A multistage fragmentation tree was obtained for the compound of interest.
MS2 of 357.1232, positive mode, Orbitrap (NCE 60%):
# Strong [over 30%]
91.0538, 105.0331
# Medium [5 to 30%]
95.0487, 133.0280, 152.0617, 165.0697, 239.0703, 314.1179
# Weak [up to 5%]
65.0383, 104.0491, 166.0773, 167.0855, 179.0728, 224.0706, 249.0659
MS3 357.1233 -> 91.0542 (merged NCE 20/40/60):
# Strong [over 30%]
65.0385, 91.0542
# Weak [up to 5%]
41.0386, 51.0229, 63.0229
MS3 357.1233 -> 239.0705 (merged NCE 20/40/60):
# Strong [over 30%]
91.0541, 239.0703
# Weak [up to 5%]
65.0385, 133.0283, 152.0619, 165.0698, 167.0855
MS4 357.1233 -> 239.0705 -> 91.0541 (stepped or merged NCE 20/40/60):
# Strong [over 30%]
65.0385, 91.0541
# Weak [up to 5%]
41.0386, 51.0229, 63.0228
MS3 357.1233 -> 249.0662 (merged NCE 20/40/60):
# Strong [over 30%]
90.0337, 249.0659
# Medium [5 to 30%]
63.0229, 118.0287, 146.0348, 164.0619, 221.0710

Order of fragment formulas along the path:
C22H17N2O3+ -(C15H10N2O3)-> C7H7+
C22H17N2O3+ -(C7H8O)-> C15H9N2O2+
{"adduct": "[M+H]+", "formula": "C22H16N2O3", "smiles": "O=C(OCc1ccccc1)c1cccc(-c2nnc(-c3ccccc3)o2)c1"}
